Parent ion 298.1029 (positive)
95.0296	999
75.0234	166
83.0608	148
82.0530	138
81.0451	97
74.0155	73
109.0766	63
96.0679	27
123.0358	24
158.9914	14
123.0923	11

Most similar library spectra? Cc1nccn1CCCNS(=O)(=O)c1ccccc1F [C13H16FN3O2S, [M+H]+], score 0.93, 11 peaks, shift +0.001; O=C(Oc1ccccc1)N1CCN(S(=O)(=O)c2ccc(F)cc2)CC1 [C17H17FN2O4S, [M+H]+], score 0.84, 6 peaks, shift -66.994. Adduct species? [M+H]+. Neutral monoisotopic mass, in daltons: 297.0947. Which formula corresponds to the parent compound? C13H16FN3O2S. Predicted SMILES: Cc1nccn1CCCNS(=O)(=O)c1cccc(F)c1. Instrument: Bruker timsTOF Pro 2. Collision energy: 60 eV. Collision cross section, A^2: 163.3.
